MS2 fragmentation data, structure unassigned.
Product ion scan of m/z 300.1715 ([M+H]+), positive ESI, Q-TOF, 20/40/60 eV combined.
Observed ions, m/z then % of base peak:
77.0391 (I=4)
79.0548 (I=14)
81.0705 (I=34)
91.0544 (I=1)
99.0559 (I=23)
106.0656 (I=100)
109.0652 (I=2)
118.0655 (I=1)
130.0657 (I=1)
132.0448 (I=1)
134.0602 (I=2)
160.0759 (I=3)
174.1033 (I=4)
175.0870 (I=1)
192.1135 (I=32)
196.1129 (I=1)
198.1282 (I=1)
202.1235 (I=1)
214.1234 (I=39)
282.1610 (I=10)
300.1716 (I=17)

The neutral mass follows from [M+H]+ as 300.1715 - 1.0073 = 299.1642 Da.
21 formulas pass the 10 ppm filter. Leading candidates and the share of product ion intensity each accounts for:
C14H22FN3O3 -1.0 ppm, 77%
C17H21N3O2 +2.8 ppm, 100%
C10H18FN9O +8.0 ppm, 96%
C14H25N3O2S -8.4 ppm, 77%
On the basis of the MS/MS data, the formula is C17H21N3O2 (+2.8 ppm; 9 rings and double bonds).
Here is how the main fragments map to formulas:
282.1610 C17H20N3O+, loss of water (H2O)
214.1234 C14H16NO+, loss of C3H6N2O
192.1135 C10H14N3O+, loss of C7H8O
174.1033 C10H12N3+, loss of C7H10O2
106.0656 C7H8N+, loss of C10H14N2O2
99.0559 C4H7N2O+, loss of C13H15NO
81.0705 C6H9+, loss of C11H13N3O2
79.0548 C6H7+, loss of C11H15N3O2
77.0391 C6H5+, loss of C11H17N3O2; phenyl
Identified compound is N-{2-[(2-oxoimidazolidin-1-yl)methyl]phenyl}cyclohex-3-ene-1-carboxamide; C17H21N3O2; O=C(Nc1ccccc1CN1CCNC1=O)C1CC=CCC1
